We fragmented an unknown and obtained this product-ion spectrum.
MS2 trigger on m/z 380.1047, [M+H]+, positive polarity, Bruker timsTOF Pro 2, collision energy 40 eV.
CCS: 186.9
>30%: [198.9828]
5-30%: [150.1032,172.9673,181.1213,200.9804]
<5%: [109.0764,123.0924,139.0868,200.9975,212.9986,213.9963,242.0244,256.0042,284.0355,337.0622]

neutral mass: 379.0967
precursor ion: C17H20Cl2N5O+
fragments: 198.9828 C8H5Cl2N2+, 150.1032 C8H12N3+, 123.0924 C7H11N2+
formula: C17H19Cl2N5O
rdbe: 10
groups: tertiary amine; pyridine; morpholine; imidazole; pyrazole; aryl chloride
smiles: Cc1n[nH]c(C)c1C1COCCN1Cc1cn2cc(Cl)cc(Cl)c2n1
